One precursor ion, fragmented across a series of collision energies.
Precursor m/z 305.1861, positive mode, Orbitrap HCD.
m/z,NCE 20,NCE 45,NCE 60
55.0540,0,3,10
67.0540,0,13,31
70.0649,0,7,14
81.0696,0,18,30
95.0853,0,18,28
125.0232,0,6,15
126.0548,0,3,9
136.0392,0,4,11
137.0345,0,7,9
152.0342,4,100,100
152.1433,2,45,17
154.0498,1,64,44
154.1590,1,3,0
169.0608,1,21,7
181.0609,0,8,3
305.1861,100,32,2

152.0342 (C7H6NO3+) becomes the base peak at high energy, while 305.1861 (C17H25N2O3+) holds that role at low energy.
ADDUCT: [M+H]+
FRAGMENTS: 169.0608 C7H9N2O3+, 154.0498 C7H8NO3+, 152.1433 C10H18N+, 152.0342 C7H6NO3+, 136.0392 C7H6NO2+, 95.0853 C7H11+, 81.0696 C6H9+, 70.0649 C4H8N+
FORMULA: C17H24N2O3
SMILES: N1(C(=O)c2c[nH]c(=O)cc2OC)CCCC1C1CCCCC1
